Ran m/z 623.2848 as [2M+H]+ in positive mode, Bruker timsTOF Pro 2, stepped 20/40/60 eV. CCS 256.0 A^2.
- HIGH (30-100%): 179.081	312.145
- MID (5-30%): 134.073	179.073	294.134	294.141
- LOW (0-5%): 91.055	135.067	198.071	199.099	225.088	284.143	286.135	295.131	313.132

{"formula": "C16H17N5O2", "fragments": "312.145 C16H18N5O2+; 294.134 C16H16N5O+; 179.081 C9H11N2O2+", "smiles": "N(C(=O)c1c(CC)c(CC)n[nH]c1=O)c1ccc2[nH]ncc2c1"}
